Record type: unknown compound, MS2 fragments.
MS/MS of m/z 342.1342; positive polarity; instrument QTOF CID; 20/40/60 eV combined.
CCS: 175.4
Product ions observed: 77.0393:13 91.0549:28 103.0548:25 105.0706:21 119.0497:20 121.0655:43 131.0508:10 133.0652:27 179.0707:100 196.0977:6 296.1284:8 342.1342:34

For [M+H]+ the neutral molecule weighs 342.1342 - 1.0073 = 341.1269.
Note: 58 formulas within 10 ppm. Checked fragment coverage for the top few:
C12H19N7O3S -0.2 ppm, 100%
C16H20FNO6 -1.6 ppm, 100%
C19H19NO5 +1.8 ppm, 100%
C14H20ClN5O3 +4.3 ppm, 100%
C13H20N5O4P +4.8 ppm, 100%
Candidate C19H19NO5 preferred (+1.8 ppm, RDBE 11); candidates such as C12H19N7O3S achieve the same coverage only with more heteroatom kinds.
Fragment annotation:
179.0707 C10H11O3+, loss of C9H9NO2
133.0652 C9H9O+, loss of C10H11NO4
131.0508 C9H7O+, loss of C10H13NO4
121.0655 C8H9O+, loss of C11H11NO4
119.0497 C8H7O+, loss of C11H13NO4
105.0706 C8H9+, loss of C11H11NO5
103.0548 C8H7+, loss of C11H13NO5
91.0549 C7H7+, loss of C12H13NO5; benzyl/tropylium
77.0393 C6H5+, loss of C13H15NO5; phenyl
Structural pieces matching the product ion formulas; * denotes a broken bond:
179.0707 *CCc1ccc(OCC(=O)O)cc1
133.0652 *CCc1ccc(OC*)cc1
121.0655 *C1Cc2ccccc2O1
119.0497 *C1Cc2ccccc2O1
These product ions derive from O=C(O)COc1ccc(CCNC(=O)C2Cc3ccccc3O2)cc1, molecular formula C19H19NO5.
